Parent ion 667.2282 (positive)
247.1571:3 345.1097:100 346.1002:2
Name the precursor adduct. [2M+Na]+. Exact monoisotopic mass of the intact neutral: 322.1197. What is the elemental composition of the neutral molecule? C15H19ClN4O2. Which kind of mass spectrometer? Bruker timsTOF Pro 2. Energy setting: 40 eV. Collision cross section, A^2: 257.1.
